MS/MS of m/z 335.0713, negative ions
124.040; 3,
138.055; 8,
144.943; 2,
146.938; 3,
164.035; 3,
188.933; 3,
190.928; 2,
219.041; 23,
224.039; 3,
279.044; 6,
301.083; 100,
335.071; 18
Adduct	[M-H]-
Formula	C15H16N2O5S
Neutral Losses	H2S (hydrogen sulfide) to 301.083
Smiles	CC1SC(C)C(=O)N(CC(=O)Nc2ccc3c(c2)OCO3)C1=O
Instrument	Orbitrap ID-X
Collision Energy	20% (normalized)
